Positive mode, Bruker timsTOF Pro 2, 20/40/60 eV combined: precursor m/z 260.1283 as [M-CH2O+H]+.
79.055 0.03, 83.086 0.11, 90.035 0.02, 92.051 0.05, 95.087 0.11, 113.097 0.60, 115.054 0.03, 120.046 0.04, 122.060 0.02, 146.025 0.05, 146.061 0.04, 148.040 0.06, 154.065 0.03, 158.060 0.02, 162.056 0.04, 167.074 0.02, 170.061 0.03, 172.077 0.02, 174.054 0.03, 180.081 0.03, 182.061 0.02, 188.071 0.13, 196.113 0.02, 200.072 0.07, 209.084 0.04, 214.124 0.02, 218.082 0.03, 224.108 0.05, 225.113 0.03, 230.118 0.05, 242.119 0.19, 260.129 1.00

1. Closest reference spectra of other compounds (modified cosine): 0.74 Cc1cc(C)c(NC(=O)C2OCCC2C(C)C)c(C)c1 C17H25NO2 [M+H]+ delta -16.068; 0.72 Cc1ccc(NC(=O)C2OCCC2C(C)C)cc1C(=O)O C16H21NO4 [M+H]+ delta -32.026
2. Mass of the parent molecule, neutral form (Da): 289.1314
3. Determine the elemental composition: C16H19NO4
4. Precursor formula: C15H18NO3+
5. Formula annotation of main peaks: 242.119 C15H16NO2+; 188.071 C11H10NO2+; 113.097 C7H13O+; 95.087 C7H11+; 83.086 C6H11+
6. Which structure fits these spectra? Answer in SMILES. O=C(O)c1cccc(CC(=O)N2CCC3(CCOC3)C2)c1
